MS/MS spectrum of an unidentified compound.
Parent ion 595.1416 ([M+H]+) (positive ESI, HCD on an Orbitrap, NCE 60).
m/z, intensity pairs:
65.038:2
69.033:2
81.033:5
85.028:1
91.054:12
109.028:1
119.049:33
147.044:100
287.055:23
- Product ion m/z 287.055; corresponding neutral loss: C15H16O7
- Formula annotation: C30H26O13
- Count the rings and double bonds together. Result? 18
- Please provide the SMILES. O=C(C=Cc1ccc(O)cc1)OCC1OC(Oc2c(-c3ccc(O)cc3)oc3cc(O)cc(O)c3c2=O)C(O)C(O)C1O
- Proposed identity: Tiliroside
